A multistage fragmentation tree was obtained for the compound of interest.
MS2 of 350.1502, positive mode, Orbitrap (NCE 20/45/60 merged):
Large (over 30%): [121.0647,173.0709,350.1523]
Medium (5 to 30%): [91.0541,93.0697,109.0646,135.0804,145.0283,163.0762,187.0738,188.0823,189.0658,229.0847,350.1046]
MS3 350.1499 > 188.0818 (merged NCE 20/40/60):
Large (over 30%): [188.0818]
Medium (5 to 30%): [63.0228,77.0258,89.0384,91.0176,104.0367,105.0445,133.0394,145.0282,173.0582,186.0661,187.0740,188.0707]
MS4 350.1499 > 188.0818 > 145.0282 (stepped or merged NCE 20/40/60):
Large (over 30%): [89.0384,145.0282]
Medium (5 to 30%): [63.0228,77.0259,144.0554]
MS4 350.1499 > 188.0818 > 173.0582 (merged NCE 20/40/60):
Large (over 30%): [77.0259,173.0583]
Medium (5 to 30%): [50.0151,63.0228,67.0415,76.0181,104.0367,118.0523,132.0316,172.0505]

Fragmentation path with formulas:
C20H20N3O3+ -(C10H10O2)-> C10H10N3O+ -(C3H7)-> C7H3N3O+
C20H20N3O3+ -(C10H10O2)-> C10H10N3O+ -(CH3)-> C9H7N3O+
ADDUCT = [M+H]+
FORMULA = C20H19N3O3
SMILES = c1cccc(CCc2nc(-c3ccc4oc(CC)nc4c3)no2)c1OC
